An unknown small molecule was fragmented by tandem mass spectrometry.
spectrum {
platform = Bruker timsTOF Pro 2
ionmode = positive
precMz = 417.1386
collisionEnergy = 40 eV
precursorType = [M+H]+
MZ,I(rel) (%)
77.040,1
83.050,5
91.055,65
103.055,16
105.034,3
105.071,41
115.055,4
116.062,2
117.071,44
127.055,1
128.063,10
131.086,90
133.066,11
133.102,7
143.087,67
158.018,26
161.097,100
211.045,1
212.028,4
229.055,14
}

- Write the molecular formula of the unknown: C22H22ClFN2O3
- Which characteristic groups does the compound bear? amide; lactam; benzene ring; aryl fluoride; aryl chloride
- Structure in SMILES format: O=C1C(NC(=O)C2(c3ccccc3)CCOCC2)CCN1c1ccc(F)c(Cl)c1
